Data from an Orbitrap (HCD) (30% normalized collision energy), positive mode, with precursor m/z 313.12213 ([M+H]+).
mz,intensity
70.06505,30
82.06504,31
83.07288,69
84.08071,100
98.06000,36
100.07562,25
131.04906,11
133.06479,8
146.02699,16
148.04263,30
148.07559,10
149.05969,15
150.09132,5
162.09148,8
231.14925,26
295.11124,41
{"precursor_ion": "C14H21N2O4S+", "neutral_losses": "H2O (water) to 295.11124", "formula": "C14H20N2O4S", "smiles": "O=C(O)c1cccc(CCNS(=O)(=O)N2CCCCC2)c1"}
